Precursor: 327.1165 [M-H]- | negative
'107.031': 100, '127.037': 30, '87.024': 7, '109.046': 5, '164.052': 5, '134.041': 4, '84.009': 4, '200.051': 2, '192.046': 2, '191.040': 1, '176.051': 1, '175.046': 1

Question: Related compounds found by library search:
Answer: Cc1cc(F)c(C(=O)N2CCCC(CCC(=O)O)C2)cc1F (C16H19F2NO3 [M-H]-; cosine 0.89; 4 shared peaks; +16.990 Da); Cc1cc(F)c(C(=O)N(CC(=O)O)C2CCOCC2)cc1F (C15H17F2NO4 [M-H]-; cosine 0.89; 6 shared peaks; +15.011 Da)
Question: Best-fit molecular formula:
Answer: C15H18F2N2O4
Question: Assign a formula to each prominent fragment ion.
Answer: 164.052 C9H7FNO-; 127.037 C7H5F2-; 109.046 C7H6F-; 107.031 C7H4F-; 87.024 C7H3-
Question: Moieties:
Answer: carboxylic acid; amide; alcohol; tertiary amine; benzene ring; pyrrolidine; aryl fluoride
Question: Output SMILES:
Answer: Cc1cc(F)c(C(=O)N2CC(O)C(N(C)CC(=O)O)C2)cc1F
Question: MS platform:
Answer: Bruker timsTOF Pro 2
Question: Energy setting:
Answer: 60 eV
Question: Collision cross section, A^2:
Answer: 180.7
